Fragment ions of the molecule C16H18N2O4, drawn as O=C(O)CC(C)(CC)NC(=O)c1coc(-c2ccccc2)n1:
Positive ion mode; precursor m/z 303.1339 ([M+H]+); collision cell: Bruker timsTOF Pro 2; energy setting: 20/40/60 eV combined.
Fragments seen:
# small peaks [up to 5%]
190.051
# mid-size peaks [5 to 30%]
285.125	243.114	144.045	97.065	89.039
# big peaks [over 30%]
189.066	172.040	116.050
CCS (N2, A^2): 170.1
